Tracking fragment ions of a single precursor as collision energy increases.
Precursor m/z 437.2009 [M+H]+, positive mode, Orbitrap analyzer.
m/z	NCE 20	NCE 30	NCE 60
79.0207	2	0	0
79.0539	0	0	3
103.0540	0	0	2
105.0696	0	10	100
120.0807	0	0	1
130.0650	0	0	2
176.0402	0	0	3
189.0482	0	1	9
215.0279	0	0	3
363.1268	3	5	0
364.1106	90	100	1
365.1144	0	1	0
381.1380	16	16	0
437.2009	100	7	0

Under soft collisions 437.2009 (C24H29N4O2S+) leads; under hard collisions 105.0696 (C8H9+) leads.
1. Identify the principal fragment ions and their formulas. 381.1380 C20H21N4O2S+, 364.1106 C20H18N3O2S+, 105.0696 C8H9+
2. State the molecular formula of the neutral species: C24H28N4O2S
3. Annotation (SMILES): Cc1ccc(CNC(=O)c2ccc(-n3ccnc3SCC(=O)NC(C)(C)C)cc2)cc1
